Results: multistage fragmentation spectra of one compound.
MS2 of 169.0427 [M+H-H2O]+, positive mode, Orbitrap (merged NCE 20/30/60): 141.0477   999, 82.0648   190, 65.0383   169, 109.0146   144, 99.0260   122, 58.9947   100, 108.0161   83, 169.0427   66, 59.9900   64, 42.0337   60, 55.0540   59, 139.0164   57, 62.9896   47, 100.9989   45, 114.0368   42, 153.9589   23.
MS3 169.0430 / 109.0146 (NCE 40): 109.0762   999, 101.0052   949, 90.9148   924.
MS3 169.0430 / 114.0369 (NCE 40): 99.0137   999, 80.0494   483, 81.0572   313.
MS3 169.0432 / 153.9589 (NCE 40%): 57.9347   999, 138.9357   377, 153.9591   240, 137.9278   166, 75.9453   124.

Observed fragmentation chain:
C7H9N2OS+, minus C2HNO gives C5H8NS+
Chemical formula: C7H10N2O2S. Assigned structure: CC(C)c1sc(N)nc1C(=O)O. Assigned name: 2-amino-5-isopropylthiazole-4-carboxylic acid.
